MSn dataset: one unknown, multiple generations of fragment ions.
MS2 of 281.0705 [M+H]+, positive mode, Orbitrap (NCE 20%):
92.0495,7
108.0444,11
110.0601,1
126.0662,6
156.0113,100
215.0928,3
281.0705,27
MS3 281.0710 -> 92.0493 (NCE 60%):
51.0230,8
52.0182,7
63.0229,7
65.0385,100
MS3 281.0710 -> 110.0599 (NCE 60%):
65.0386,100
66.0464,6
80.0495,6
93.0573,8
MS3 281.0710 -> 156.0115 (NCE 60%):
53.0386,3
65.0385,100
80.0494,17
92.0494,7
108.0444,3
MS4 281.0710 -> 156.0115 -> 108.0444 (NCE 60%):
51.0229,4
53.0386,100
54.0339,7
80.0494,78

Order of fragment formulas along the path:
C11H13N4O3S+ -(C5H7N3O3S)-> C6H6N+
C11H13N4O3S+ -(C5H7N3O)-> C6H6NO2S+ -(OS)-> C6H6NO+
FORMULA: C11H12N4O3S
SMILES: O(C)c1nccnc1NS(=O)(=O)c1ccc(N)cc1
NAME: Sulfalene
